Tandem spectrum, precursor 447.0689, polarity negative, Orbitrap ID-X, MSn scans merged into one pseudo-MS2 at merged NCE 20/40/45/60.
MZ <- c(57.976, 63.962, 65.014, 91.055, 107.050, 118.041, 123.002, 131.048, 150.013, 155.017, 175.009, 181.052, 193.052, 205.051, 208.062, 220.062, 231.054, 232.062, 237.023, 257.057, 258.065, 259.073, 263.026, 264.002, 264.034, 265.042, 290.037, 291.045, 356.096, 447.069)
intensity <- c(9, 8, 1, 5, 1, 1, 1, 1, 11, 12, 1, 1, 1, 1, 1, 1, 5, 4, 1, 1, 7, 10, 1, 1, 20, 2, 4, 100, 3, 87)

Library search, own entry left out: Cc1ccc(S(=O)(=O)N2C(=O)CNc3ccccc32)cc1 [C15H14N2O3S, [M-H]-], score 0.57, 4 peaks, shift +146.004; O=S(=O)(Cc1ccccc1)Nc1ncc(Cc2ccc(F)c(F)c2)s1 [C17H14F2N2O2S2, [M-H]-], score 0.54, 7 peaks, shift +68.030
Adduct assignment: [M-H]-
Possible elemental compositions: C20H12N6O7 (-1.3 ppm), C20H17F5O4S (-1.3 ppm), C15H23F2O9PS (-1.5 ppm), C21H16N6O2S2 (-3.2 ppm); 195 CHNOPSFCl formulas within 5 ppm
What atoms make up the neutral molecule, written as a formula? C21H16N6O2S2
Fragmentation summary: 155.017 C7H7O2S-, 150.013 C6H4N3S-, 63.962 O2S-
What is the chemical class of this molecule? Benzenoids > Benzene and substituted derivatives > Toluenes
2D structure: Cc1ccc(S(=O)(=O)Nc2nc3ccccc3nc2Nc2ccc3nsnc3c2)cc1
